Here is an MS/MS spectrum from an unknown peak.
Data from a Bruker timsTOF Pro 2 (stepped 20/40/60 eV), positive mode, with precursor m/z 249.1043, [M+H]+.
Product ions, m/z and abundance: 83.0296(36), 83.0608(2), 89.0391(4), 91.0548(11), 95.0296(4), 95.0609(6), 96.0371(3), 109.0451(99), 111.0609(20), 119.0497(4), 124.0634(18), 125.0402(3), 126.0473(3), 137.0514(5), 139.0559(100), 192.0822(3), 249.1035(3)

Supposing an [M+H]+ ion, M works out to 249.1043 - 1.0073 = 248.0970 Da.
17 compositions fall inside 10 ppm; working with C13H13FN2O2 (+3.7 ppm; RDBE 8).
Product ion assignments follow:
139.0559 C8H8FO+, loss of C5H6N2O
124.0634 C6H8N2O+, loss of C7H6FO
111.0609 C7H8F+, loss of C6H6N2O2
109.0451 C7H6F+, loss of C6H8N2O2; fluorobenzyl
95.0609 C5H7N2+, loss of C8H7FO2
91.0548 C7H7+, loss of C6H7FN2O2
83.0296 C5H4F+, loss of C8H10N2O2
Spectrum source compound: Cc1ccc(OCc2nc(C3CC3)no2)cc1F, C13H13FN2O2.
